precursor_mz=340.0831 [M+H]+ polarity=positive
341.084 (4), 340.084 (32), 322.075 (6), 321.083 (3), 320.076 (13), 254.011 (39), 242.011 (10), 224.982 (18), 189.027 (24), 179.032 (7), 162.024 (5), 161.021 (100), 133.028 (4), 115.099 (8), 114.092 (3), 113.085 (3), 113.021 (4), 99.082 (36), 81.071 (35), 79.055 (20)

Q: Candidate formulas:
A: C8H20ClFN3O6P (-1.2 ppm), C13H16F3NO4S (+1.8 ppm), C14H17F4NS2 (+5.8 ppm); 87 CHNOPSFCl formulas within 10 ppm
Q: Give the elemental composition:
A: C13H16F3NO4S
Q: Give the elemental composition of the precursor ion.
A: C13H17F3NO4S+
Q: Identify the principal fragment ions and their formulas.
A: 254.011 C8H7F3NO3S+; 161.021 C7H4F3O+; 99.082 C6H11O+
Q: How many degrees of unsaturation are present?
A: 5
Q: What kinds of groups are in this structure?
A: phenol, sulfonamide, benzene ring, trifluoromethyl
Q: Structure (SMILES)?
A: O=S(=O)(NCC1CCCOC1)c1cc(O)cc(C(F)(F)F)c1
Q: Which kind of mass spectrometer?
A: Bruker timsTOF Pro 2
Q: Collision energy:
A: 20/40/60 eV combined
Q: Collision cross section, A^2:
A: 172.6
